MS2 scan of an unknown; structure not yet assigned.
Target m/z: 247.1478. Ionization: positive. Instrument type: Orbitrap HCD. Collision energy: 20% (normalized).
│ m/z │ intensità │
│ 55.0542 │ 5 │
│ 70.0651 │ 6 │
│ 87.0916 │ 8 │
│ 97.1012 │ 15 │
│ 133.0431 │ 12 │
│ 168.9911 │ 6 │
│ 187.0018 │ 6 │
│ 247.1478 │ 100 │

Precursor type [M+H]+; M(neutral) = 247.1478 - 1.0073 = 246.1405 Da.
Even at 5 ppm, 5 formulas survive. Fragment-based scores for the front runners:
C9H16F2N6 +0.3 ppm, 59%
C11H19F5 -0.7 ppm, 0%
C11H22N2O2S +1.3 ppm, 79%
C19H18 -1.3 ppm, 34%
C6H17F3N6O -4.3 ppm, 14%
The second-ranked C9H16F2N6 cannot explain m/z 133.0431, whereas C11H22N2O2S assigns it as C4H9N2OS+.
Highest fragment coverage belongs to C11H22N2O2S, which deviates by +1.3 ppm and has RDBE 2.
Observed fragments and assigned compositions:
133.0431 C4H9N2OS+, loss of C7H14O
97.1012 C7H13+, loss of C4H10N2O2S
87.0916 C4H11N2+, loss of C7H12O2S
70.0651 C4H8N+, loss of C7H15NO2S; pyrrolinium (proline/pyrrolidine immonium)
55.0542 C4H7+, loss of C7H16N2O2S
Structural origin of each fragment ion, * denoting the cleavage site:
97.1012 *CC1CCCCC1
87.0916 *N1CCC(N)C1
Answer: (3R)-1-cyclohexylmethanesulfonylpyrrolidin-3-amine; C11H22N2O2S; NC1CCN(S(=O)(=O)CC2CCCCC2)C1
